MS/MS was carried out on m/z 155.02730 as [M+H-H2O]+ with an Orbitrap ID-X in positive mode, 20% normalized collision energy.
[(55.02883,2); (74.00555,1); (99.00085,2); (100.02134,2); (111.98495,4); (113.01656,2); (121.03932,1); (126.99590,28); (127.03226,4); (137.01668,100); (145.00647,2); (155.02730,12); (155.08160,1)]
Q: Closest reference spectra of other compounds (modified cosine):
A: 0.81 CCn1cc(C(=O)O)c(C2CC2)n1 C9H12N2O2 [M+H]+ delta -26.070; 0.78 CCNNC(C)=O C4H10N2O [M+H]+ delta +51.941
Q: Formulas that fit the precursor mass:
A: C6H8N2O2S (-0.4 ppm), C4H2F2N6 (-1.8 ppm), C5H10ClFO3 (+2.0 ppm), C4H10FO4P (+3.0 ppm)
Q: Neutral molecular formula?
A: C6H8N2O2S
Q: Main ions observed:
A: 137.01668 C6H5N2S+; 127.03226 C5H7N2S+; 126.99590 C4H3N2OS+; 111.98495 C4H2NOS+
Q: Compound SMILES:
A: CCNc1scnc1C(=O)O
